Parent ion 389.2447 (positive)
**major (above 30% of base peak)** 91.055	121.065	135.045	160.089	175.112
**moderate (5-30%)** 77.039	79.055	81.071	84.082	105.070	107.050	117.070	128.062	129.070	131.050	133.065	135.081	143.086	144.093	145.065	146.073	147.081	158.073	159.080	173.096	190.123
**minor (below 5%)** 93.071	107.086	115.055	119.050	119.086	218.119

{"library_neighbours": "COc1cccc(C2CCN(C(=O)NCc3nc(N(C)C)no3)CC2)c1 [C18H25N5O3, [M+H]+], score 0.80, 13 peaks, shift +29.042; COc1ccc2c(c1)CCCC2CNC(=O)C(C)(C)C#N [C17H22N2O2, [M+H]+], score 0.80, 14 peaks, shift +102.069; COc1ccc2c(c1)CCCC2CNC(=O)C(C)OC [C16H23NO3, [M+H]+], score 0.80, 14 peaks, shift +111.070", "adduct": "[M+H]+", "formula": "C22H32N2O4", "smiles": "N1(C(=O)NC2CCOC3(CCOCC3)C2)CC(C)CC1c1cccc(OC)c1", "instrument": "Bruker timsTOF Pro 2", "collision_energy": "60 eV", "ccs": "195.4"}
